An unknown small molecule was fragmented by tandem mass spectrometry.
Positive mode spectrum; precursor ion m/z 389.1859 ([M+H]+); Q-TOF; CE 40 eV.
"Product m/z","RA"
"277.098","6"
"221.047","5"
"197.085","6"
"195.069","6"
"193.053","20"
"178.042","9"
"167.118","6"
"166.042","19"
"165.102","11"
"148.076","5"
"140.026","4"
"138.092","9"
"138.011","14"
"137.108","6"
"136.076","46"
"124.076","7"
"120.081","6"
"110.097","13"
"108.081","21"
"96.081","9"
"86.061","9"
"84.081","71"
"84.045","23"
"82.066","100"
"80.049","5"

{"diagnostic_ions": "84.081 = tetrahydropyridinium (piperidine type)", "formula": "C19H25ClN6O", "rdbe": "10", "groups": "amide; secondary amine; aniline nitrogen; benzene ring; piperidine; piperazine; aryl chloride", "smiles": "Cc1c(C(=O)N2CCN(c3ccc(Cl)cc3)CC2)nnn1C1CCNCC1"}
